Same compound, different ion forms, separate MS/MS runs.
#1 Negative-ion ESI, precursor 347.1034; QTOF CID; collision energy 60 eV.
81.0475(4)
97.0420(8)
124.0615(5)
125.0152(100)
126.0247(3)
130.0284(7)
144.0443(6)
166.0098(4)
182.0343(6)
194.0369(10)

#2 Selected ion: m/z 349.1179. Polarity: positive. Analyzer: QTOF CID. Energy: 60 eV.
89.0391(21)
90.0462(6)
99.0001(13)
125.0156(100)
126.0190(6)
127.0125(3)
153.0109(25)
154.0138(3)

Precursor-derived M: 348.1107 from 347.1034 as [M-H]-, 348.1106 from 349.1179 as [M+H]+.
Question: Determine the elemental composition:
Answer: C15H17ClN6O2
Question: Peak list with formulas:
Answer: from the [M-H]- precursor, 194.0369 C10H9ClNO-, 144.0443 C9H6NO-, 130.0284 C8H4NO-, 124.0615 C4H6N5-, 81.0475 C4H5N2-
Question: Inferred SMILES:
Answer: Cc1cc(Cl)ccc1C(=O)N1CCN(C(=O)Cn2cnnn2)CC1
Question: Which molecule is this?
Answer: 1-[4-(4-chloro-2-methylbenzoyl)piperazin-1-yl]-2-(1H-1,2,3,4-tetrazol-1-yl)ethan-1-one
